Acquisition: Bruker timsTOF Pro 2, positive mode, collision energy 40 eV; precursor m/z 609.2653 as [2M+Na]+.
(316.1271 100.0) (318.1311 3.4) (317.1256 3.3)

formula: C14H19N3O4
